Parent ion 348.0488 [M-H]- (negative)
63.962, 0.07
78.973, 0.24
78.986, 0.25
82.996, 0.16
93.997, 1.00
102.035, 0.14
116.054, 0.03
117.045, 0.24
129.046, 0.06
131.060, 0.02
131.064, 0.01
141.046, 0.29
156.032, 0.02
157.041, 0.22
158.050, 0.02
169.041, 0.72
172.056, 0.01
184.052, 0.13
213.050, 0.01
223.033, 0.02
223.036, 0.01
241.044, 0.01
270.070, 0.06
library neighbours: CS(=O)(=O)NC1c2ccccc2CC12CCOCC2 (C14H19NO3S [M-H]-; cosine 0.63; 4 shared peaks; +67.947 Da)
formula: C15H15N3O3S2
fragments: 169.041 C10H5N2O-; 141.046 C9H5N2-; 93.997 CH4NO2S-
groups: amide; aniline nitrogen; nitrile; sulfonamide; benzene ring; thiophene
smiles: c1(C#N)cccc(N(CC(=O)NCc2cccs2)S(C)(=O)=O)c1
instrument: Bruker timsTOF Pro 2
collision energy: 40 eV
ccs: 180.8
